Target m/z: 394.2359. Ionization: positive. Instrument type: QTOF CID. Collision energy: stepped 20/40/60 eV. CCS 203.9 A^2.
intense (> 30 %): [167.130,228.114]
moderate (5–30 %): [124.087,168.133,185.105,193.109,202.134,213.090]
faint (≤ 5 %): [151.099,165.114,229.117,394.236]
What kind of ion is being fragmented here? [M+H]+
Monoisotopic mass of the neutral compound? 393.2277
What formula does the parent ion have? C21H28N7O+
Fragment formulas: 228.114 C13H14N3O+; 202.134 C12H16N3+; 193.109 C9H13N4O+; 167.130 C8H15N4+; 124.087 C6H10N3+
Which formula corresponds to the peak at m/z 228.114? C13H14N3O+
Neutral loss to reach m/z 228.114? C8H14N4
Which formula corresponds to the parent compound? C21H27N7O
Calculate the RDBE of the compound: 12
Functional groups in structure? aniline nitrogen, urea, benzene ring, piperazine, pyrazole
Which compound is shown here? N-[5-ethyl-1-(3-methylphenyl)-1H-pyrazol-4-yl]-4-(5-methyl-1H-pyrazol-3-yl)piperazine-1-carboxamide
Structure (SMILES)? c1(C)cccc(-n2ncc(NC(=O)N3CCN(c4cc(C)[nH]n4)CC3)c2CC)c1
